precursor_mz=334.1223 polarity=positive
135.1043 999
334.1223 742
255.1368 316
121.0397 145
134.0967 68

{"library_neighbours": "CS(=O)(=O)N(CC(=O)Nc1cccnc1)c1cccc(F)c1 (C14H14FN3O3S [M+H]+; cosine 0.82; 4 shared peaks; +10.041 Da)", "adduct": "[M+H]+", "candidate_formulas": "C16H19N3O3S (+0.9 ppm), C19H15F4N (+2.9 ppm), C17H12FN7 (+3.6 ppm), C14H24NO4PS (-4.0 ppm); 35 CHNOPSFCl formulas within 5 ppm", "formula": "C16H19N3O3S", "fragments": "255.1368 C15H17N3O+; 135.1043 C9H13N+; 134.0967 C9H12N+; 121.0397 C6H5N2O+", "groups": "amide, aniline nitrogen, sulfonamide, benzene ring, pyridine", "name": "2-[2,5-dimethyl(methylsulfonyl)anilino]-N-(3-pyridinyl)acetamide", "smiles": "c1ncccc1NC(=O)CN(c1cc(C)ccc1C)S(C)(=O)=O", "instrument": "Orbitrap ID-X", "collision_energy": "NCE 20"}
